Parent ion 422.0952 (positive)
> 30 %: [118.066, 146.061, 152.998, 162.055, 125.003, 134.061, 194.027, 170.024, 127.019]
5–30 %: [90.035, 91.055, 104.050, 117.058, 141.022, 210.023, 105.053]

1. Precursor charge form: [M+H]+
2. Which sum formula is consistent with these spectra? C19H20ClN3O4S
3. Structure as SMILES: CC(C)NC(=O)c1ccc(Cl)c(NS(=O)(=O)c2ccc3c(c2)CCC(=O)N3)c1
4. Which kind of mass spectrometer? Bruker timsTOF Pro 2
5. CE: 60 eV
6. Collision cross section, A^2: 206.6
